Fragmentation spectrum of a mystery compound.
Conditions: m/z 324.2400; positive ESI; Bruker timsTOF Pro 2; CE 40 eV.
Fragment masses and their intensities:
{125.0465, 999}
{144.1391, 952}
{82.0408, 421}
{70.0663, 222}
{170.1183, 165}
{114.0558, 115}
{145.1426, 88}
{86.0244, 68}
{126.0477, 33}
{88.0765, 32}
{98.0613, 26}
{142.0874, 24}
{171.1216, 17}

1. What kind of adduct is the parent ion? [M+H]+
2. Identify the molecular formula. C16H29N5O2
3. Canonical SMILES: CC(C)COC1CCN(C(=O)NCc2ncnn2C(C)(C)C)C1
